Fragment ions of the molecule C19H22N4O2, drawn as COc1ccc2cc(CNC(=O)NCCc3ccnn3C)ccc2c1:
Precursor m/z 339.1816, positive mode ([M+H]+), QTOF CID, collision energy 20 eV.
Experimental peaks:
tall (over 30%) | 171.0811
medium (5 to 30%) | 109.0770,126.1035,138.1037,152.0827,181.1089,339.1829
